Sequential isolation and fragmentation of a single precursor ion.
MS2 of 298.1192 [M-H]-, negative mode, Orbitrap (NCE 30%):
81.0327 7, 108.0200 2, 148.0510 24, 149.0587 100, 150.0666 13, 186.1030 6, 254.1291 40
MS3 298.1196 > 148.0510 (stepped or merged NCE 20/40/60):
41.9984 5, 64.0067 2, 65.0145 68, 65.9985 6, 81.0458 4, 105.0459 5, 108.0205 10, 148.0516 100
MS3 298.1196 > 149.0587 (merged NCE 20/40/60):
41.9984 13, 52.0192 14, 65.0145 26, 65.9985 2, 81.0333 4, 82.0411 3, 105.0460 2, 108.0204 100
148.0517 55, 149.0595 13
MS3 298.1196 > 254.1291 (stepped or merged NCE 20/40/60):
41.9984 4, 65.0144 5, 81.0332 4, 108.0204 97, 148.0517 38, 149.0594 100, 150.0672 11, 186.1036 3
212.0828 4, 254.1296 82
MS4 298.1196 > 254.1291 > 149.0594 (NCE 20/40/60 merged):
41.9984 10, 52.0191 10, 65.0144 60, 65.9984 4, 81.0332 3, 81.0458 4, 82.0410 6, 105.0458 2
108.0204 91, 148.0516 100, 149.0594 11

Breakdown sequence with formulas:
C16H16N3O3- -(C9H10O2)-> C7H6N3O-
C16H16N3O3- -(C9H9O2)-> C7H7N3O-
C16H16N3O3- -(CO2)-> C15H16N3O- -(C8H9)-> C7H7N3O-
Formula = C16H17N3O3
Smiles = CC(c1ccccc1)n1ccc(NC(=O)C2(C(=O)O)CC2)n1
